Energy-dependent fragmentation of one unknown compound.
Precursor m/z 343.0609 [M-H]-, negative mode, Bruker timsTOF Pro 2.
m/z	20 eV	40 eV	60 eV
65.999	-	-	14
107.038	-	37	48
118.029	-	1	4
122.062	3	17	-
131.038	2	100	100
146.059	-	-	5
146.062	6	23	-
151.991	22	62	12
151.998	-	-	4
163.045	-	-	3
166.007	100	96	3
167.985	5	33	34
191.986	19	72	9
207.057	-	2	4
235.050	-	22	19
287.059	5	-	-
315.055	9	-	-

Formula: C16H13ClN4O3
Smiles: COc1cccc(-n2cc(C(=O)Nc3cccc(Cl)c3O)nn2)c1
